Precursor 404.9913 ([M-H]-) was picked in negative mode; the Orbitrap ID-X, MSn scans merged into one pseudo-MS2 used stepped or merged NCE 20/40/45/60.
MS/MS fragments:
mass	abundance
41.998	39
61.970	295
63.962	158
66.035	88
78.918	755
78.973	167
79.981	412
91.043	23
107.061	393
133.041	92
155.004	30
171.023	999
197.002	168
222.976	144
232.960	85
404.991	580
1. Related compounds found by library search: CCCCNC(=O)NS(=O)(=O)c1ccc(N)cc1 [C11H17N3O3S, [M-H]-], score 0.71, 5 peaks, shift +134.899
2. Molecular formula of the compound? C17H15BrN2O3S
3. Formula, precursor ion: C17H14BrN2O3S-
4. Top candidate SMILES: NS(=O)(=O)c1cccc(NC(=O)C2C3Cc4c(Br)cccc4C32)c1
